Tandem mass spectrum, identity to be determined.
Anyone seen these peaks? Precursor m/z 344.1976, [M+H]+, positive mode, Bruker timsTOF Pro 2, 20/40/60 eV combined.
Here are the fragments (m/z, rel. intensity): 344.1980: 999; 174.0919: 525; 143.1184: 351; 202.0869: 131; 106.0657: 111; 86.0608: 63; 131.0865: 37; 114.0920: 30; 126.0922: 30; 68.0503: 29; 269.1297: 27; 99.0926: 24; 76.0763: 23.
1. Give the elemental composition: C19H25N3O3
2. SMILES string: CN1CCOC2CN(C(=O)Cc3ccc(N4CCCC4=O)cc3)CC21
